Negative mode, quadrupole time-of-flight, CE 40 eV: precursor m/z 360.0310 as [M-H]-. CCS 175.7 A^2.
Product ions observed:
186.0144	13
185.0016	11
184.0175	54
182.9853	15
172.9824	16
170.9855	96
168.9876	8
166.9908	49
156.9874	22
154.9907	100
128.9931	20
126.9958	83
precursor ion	C14H15ClNO6S-
formula	C14H16ClNO6S
smiles	CN(C(=O)COC(=O)c1ccc(Cl)cc1O)C1CCS(=O)(=O)C1
name	[(1,1-dioxo-1lambda6-thiolan-3-yl)(methyl)carbamoyl]methyl 4-chloro-2-hydroxybenzoate
